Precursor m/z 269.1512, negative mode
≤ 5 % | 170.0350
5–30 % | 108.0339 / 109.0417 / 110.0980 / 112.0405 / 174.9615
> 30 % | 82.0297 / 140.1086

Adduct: [M-H]-
Formula: C13H22N2O4
Fragments: 140.1086 C8H14NO-; 112.0405 C5H6NO2-; 110.0980 C7H12N-; 109.0417 C5H5N2O-; 82.0297 C4H4NO-
Rdbe: 4
Smiles: CC(C)CC(CNC(=O)C1CCC(=O)N1)CC(=O)O
Instrument: Bruker timsTOF Pro 2
Collision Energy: 60 eV
Ccs: 168.2
